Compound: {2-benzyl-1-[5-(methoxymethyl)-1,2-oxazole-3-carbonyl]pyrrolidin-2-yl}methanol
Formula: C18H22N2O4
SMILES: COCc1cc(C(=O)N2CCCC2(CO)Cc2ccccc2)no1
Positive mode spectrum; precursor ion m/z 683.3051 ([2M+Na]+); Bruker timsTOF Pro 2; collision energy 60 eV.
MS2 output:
91.055 34 C7H7+
131.062 4
136.039 12
144.080 4
157.063 3
157.100 4
158.063 5 C10H8NO+
172.115 5 C12H14N+
174.129 4
199.084 4
200.108 100
218.119 62
353.148 92
